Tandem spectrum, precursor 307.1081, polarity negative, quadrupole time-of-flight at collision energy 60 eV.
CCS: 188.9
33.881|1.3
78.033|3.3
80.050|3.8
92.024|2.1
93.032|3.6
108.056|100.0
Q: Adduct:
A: [M-H]-
Q: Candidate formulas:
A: C14H20F3O2P (+0.2 ppm), C13H17ClN6O (+0.5 ppm), C16H21O4P (-7.7 ppm); 44 CHNOPSFCl formulas within 10 ppm
Q: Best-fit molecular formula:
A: C13H17ClN6O
Q: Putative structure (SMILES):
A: CC(C)c1ncc(Cl)c(C(=O)NC(C)(C)c2nnc[nH]2)n1
